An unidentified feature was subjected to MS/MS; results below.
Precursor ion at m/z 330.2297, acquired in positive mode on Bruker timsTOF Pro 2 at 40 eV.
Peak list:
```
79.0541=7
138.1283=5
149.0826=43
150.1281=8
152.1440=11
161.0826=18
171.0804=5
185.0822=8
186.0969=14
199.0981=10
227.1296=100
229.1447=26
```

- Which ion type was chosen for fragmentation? [M+H]+
- Which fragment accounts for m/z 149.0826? C7H9N4+
- Formula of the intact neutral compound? C18H27N5O
- Which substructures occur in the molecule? alcohol; tertiary amine; aniline nitrogen; nitrile; piperidine
- Output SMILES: Cc1nnc(N2CCC(O)(CN3CCCCC3)CC2)c(C#N)c1C
